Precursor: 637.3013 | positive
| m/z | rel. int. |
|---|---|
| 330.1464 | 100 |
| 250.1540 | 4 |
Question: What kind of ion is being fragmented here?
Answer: [2M+Na]+
Question: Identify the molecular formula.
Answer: C12H25N3O4S
Question: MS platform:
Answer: Bruker timsTOF Pro 2
Question: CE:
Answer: 60 eV
Question: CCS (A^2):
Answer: 253.2
